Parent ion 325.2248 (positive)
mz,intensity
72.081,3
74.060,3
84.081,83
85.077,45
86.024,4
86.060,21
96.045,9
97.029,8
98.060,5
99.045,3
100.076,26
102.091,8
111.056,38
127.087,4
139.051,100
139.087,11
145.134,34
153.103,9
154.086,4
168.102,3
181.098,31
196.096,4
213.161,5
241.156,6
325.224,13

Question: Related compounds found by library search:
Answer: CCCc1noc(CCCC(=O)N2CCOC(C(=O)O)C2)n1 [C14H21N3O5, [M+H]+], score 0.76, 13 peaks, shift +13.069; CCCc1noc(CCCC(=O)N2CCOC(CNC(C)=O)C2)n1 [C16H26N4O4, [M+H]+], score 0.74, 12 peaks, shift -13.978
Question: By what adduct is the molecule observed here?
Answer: [M+H]+
Question: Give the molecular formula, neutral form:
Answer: C16H28N4O3
Question: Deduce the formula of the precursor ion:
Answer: C16H29N4O3+
Question: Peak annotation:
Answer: 139.051 C6H7N2O2+, 85.077 C4H9N2+, 84.081 C5H10N+
Question: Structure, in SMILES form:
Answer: CCCc1noc(CCCC(=O)N2CCOC(CN(C)C)C2)n1
Question: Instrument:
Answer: Bruker timsTOF Pro 2
Question: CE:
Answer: 40 eV
